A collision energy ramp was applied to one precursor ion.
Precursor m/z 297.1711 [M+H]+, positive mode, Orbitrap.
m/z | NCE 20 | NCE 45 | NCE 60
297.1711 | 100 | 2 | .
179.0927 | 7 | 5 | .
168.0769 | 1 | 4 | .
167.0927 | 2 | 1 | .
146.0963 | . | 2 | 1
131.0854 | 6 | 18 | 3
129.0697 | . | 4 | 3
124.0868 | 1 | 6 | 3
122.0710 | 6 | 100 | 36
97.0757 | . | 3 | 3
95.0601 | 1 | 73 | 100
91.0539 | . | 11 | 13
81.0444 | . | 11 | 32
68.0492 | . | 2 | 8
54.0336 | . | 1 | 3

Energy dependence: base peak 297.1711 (C17H21N4O+) at low CE -> 95.0601 (C5H7N2+) at high CE.
FORMULA: C17H20N4O
SMILES: CNc1nc(C)cc(C(=O)N2CCC(c3ccccc3)C2)n1
